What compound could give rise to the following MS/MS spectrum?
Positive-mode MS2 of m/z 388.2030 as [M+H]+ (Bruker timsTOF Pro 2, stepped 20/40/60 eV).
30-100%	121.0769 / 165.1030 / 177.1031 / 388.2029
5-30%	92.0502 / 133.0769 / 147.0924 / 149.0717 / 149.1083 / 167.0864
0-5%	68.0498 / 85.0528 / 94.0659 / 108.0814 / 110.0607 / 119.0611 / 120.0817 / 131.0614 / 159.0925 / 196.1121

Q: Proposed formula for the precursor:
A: C24H26N3O2+
Q: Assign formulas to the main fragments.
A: 177.1031 C10H13N2O+, 165.1030 C9H13N2O+, 121.0769 C7H9N2+
Q: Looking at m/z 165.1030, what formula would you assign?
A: C9H13N2O+
Q: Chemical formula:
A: C24H25N3O2
Q: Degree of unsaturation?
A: 14
Q: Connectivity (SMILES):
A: O=C(Cc1ccc(-c2ccccc2)cc1)NCc1cccnc1N1CCOCC1
